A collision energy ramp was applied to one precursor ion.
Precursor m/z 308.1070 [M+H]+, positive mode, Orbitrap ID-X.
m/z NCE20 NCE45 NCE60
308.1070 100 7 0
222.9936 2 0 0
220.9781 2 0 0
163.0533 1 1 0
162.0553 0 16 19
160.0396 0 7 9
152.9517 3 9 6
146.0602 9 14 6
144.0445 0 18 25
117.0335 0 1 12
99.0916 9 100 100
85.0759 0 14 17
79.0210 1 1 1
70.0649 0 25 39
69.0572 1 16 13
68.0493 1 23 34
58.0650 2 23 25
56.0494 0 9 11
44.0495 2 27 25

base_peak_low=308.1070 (C14H18N3O3S+); base_peak_high=99.0916 (C5H11N2+)
FRAGMENTS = 146.0602 C9H8NO+, 144.0445 C9H6NO+, 99.0916 C5H11N2+, 85.0759 C4H9N2+, 70.0649 C4H8N+, 69.0572 C4H7N+, 68.0493 C4H6N+, 58.0650 C3H8N+
FORMULA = C14H17N3O3S
CLASS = Organoheterocyclic compounds > Isoquinolines and derivatives > Isoquinolones and derivatives
NAME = Hydroxyfasudil
SMILES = O=c1[nH]ccc2c(S(=O)(=O)N3CCCNCC3)cccc12
